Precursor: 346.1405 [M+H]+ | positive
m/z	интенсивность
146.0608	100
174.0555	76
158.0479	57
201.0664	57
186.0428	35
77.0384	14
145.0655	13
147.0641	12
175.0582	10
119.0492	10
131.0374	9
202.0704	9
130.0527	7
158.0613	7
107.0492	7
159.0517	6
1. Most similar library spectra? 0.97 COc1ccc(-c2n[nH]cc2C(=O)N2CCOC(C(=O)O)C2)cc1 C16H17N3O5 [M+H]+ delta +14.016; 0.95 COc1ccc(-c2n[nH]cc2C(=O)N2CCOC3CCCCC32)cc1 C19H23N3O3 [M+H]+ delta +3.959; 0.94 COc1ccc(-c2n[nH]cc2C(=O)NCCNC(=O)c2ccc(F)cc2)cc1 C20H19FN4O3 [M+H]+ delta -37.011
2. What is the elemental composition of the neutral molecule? C17H19N3O5
3. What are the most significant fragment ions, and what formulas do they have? 201.0664 C11H9N2O2+, 186.0428 C10H6N2O2+, 158.0613 C10H8NO+, 158.0479 C9H6N2O+, 130.0527 C8H6N2+, 107.0492 C7H7O+, 77.0384 C6H5+
4. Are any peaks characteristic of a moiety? 77.0384 = phenyl
5. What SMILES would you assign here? COc1ccc(-c2n[nH]cc2C(=O)N2CCOC(CC(=O)O)C2)cc1
6. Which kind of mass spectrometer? Bruker timsTOF Pro 2
7. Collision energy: 60 eV
8. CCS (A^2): 180.7
